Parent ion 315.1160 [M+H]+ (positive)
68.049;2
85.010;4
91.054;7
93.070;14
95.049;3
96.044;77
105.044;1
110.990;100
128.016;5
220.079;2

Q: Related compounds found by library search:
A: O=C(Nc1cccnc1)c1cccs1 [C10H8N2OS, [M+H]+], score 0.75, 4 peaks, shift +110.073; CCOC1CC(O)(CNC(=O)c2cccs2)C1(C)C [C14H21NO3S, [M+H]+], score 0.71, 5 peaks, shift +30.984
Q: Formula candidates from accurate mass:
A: C17H18N2O2S (-0.6 ppm), C16H20ClFO3 (+0.7 ppm), C9H20ClFN6OS (-1.5 ppm), C17H15F5 (-2.1 ppm), C14H16F2N2O4 (+2.9 ppm); 26 CHNOPSFCl formulas within 5 ppm
Q: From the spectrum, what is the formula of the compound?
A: C17H18N2O2S
Q: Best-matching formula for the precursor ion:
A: C17H19N2O2S+
Q: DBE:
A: 10
Q: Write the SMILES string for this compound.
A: O=C(c1ccsc1)N1C2CCC1CC(Oc1cccnc1)C2
Q: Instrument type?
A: Orbitrap ID-X
Q: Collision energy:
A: NCE 60%
